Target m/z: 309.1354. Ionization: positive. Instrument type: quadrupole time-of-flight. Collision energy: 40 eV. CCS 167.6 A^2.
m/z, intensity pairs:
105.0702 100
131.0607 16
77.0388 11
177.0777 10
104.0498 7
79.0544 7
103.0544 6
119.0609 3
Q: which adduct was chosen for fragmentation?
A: [M+H]+
Q: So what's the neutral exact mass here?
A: 308.1273
Q: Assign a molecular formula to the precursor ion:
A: C17H17N4O2+
Q: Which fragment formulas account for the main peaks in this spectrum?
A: 177.0777 C8H9N4O+; 105.0702 C8H9+; 103.0544 C8H7+; 79.0544 C6H7+; 77.0388 C6H5+
Q: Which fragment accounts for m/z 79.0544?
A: C6H7+
Q: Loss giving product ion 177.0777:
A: C9H8O
Q: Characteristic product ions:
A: 77.0388 = phenyl
Q: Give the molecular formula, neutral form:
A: C17H16N4O2
Q: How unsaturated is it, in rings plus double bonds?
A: 12
Q: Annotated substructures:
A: ester; benzene ring
Q: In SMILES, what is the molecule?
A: CC(C(=O)OCc1nnnn1-c1ccccc1)c1ccccc1
